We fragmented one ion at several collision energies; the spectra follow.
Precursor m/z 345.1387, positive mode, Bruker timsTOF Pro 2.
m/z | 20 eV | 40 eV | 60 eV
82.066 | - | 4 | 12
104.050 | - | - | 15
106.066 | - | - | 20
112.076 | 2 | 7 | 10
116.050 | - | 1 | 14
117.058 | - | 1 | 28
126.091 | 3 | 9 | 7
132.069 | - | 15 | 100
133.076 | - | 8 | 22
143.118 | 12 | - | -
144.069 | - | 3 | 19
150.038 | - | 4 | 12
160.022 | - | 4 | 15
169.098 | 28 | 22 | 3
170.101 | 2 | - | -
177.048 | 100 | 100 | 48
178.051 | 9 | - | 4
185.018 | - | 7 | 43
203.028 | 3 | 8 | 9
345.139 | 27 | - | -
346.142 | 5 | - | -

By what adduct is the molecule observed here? [M+H]+
Identify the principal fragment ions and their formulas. 185.018 C10H5N2S+; 177.048 C9H9N2S+; 169.098 C8H13N2O2+; 160.022 C9H6NS+; 143.118 C7H15N2O+; 106.066 C7H8N+; 82.066 C5H8N+
Best-fit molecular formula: C17H20N4O2S
In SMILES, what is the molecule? C1C(CCNC(=O)Nc2csnc2-c2ccccc2)CC(=O)N1C
So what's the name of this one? 3-[2-(1-methyl-5-oxopyrrolidin-3-yl)ethyl]-1-(3-phenyl-1,2-thiazol-4-yl)urea
